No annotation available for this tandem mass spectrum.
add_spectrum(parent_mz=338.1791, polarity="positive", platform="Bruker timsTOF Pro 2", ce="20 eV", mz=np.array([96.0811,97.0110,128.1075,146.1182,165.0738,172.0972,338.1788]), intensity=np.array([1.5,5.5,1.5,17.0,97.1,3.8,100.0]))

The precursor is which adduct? [M+H]+. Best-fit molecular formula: C18H27NO3S. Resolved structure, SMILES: COCC1(CO)CCN(C(=O)C2(c3cccs3)CCCCC2)C1.
